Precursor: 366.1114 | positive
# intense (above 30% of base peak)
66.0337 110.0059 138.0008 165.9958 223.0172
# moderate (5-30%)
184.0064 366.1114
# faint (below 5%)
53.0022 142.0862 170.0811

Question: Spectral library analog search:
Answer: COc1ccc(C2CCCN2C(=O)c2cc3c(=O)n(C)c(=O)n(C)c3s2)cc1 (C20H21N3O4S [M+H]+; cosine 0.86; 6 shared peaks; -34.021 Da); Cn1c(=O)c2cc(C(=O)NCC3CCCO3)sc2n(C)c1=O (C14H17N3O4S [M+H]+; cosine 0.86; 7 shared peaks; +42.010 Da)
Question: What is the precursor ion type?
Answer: [M+H]+
Question: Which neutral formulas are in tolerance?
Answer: C16H19N3O5S (-1.1 ppm), C11H22F2NO8P (-2.7 ppm), C9H25ClN5O4PS (-3.3 ppm); 55 CHNOPSFCl formulas within 5 ppm
Question: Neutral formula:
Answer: C16H19N3O5S
Question: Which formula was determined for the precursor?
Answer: C16H20N3O5S+
Question: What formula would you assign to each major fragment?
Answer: 223.0172 C9H7N2O3S+; 165.9958 C7H4NO2S+; 66.0337 C4H4N+
Question: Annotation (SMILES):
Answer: COC(=O)C1CCN(C(=O)c2cc3c(=O)n(C)c(=O)n(C)c3s2)CC1
Question: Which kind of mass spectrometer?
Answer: Orbitrap ID-X, MSn scans merged into one pseudo-MS2
Question: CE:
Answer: NCE 20/30/40/60 merged
